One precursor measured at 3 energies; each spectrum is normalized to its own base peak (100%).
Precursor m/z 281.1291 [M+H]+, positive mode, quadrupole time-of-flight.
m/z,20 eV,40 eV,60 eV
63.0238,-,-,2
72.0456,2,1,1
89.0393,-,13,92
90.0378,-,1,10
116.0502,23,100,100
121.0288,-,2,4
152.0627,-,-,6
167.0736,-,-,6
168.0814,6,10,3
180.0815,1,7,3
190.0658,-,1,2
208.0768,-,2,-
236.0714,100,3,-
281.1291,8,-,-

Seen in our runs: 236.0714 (C15H10NO2+) tops the low-energy scan, 116.0502 (C8H6N+) tops the high-energy scan.
{"fragments": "236.0714 C15H10NO2+, 116.0502 C8H6N+, 89.0393 C7H5+", "formula": "C17H16N2O2", "name": "2-[(2-cyanophenyl)methoxy]-N,N-dimethylbenzamide", "smiles": "CN(C)C(=O)c1ccccc1OCc1ccccc1C#N"}
